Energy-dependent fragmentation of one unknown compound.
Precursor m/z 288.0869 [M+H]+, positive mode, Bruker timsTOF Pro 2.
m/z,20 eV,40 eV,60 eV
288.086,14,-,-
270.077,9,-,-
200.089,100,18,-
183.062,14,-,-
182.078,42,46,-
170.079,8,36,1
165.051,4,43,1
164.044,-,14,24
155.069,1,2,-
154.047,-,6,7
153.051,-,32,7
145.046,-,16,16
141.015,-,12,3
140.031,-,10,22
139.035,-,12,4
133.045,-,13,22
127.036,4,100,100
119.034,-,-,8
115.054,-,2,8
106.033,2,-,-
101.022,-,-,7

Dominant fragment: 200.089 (C10H12F2NO+) at low energy, 127.036 (C7H5F2+) at high energy.
Exercise: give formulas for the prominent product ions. 200.089 C10H12F2NO+; 183.062 C10H9F2O+; 182.078 C10H10F2N+; 170.079 C9H10F2N+; 165.051 C10H7F2+; 164.044 C10H6F2+; 153.051 C9H7F2+; 145.046 C7H7F2O+. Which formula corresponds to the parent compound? C13H15F2NO2S. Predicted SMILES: CSCC(=O)NC1CCOC1c1ccc(F)c(F)c1.
